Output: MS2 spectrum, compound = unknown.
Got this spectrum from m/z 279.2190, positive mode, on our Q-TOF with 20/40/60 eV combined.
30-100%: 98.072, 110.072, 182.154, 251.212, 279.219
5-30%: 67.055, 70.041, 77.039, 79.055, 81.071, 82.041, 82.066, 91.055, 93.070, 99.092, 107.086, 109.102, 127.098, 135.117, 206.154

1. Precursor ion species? [M+H]+
2. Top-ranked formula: C15H26N4O
3. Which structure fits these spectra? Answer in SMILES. CCn1nncc1CNC1CCC2(CCOCC2)CC1
